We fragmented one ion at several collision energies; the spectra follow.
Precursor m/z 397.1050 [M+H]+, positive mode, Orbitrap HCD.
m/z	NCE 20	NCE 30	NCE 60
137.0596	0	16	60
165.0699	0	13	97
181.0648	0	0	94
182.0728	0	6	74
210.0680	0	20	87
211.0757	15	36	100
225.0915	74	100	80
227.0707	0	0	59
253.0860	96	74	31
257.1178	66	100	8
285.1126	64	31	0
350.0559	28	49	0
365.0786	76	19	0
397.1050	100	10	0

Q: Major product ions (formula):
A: 365.0786 C17H18O7P+, 350.0559 C16H15O7P+, 285.1126 C17H17O4+, 257.1178 C16H17O3+, 253.0860 C16H13O3+, 137.0596 C8H9O2+
Q: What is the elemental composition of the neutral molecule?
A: C18H21O8P
Q: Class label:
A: Phenylpropanoids and polyketides / Stilbenes
Q: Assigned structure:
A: COc1ccc(C=Cc2cc(OC)c(OC)c(OC)c2)cc1OP(=O)(O)O
Q: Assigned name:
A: Fosbretabulin
